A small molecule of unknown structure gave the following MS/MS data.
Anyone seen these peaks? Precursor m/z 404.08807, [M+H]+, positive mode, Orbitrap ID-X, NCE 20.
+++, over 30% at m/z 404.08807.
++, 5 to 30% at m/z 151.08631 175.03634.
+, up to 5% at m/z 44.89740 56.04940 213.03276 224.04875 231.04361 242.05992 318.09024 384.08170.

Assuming [M+H]+, what neutral mass results? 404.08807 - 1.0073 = 403.0808 Da.
Of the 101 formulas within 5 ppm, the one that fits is C16H16F3N3O4S (-1.4 ppm, RDBE 9).
Major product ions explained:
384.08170 C16H16F2N3O4S+, loss of hydrogen fluoride (FH)
318.09024 C15H16N3O3S+, loss of CHF3O
213.03276 C8H9N2O3S+, loss of C8H8F3NO
175.03634 C8H6F3O+, loss of C8H11N3O3S
151.08631 C8H11N2O+, loss of C8H6F3NO3S
Verdict: 1-OXO-N-{[4-(TRIFLUOROMETHOXY)PHENYL]METHYL}-1H,2H,3H,4H,5H-PYRROLO[1,2-A][1,4]DIAZEPINE-8-SULFONAMIDE, formula C16H16F3N3O4S, SMILES O=C1NCCCn2cc(S(=O)(=O)NCc3ccc(OC(F)(F)F)cc3)cc21.
